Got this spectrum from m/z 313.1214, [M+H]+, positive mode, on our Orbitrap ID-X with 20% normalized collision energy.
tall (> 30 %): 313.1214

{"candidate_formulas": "C17H17ClN4 (-0.2 ppm), C14H17F5O2 (-2.4 ppm), C22H16O2 (-2.9 ppm); 25 CHNOPSFCl formulas within 5 ppm", "formula": "C17H17ClN4"}
